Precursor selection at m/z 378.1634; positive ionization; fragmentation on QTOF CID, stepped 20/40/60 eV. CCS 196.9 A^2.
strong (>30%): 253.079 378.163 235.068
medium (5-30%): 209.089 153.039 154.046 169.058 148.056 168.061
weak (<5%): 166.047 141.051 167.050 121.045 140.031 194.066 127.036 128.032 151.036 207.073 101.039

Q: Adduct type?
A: [M+H]+
Q: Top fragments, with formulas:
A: 253.079 C12H11F2N2O2+; 235.068 C12H9F2N2O+; 209.089 C11H11F2N2+
Q: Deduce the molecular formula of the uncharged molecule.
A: C19H21F2N3O3
Q: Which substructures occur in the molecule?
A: ester; amide; benzene ring; pyrazole; aryl fluoride
Q: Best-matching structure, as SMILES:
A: Cc1nn(-c2ccc(F)cc2F)c(C)c1C(=O)OCC(=O)NC1CCCC1
